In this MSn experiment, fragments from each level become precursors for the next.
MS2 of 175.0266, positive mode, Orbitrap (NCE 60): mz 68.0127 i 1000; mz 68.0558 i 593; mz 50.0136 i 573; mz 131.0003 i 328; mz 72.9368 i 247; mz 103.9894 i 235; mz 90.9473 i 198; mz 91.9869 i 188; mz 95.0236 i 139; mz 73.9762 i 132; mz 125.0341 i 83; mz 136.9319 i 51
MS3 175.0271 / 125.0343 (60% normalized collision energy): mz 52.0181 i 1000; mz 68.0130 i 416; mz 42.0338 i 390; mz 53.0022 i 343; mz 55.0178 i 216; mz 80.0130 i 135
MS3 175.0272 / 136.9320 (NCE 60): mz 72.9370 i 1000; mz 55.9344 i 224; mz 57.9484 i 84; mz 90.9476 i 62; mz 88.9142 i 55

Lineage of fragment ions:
C6H8ClN2O2+, minus CH3Cl gives C5H5N2O2+
Q: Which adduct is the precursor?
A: [M+H]+
Q: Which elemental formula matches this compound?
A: C6H7ClN2O2
Q: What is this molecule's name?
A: 6-CHLORO-3,4-DIMETHOXYPYRIDAZINE
Q: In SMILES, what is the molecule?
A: COc1cc(Cl)nnc1OC
